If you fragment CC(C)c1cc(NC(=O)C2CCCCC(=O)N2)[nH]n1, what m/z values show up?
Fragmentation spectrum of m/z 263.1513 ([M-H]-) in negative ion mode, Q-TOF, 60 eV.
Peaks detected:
#mass, Relative intensity
80.051, 4
108.056, 17
109.064, 8
110.060, 2
118.040, 2
124.088, 100
134.035, 79
135.043, 23
150.067, 22
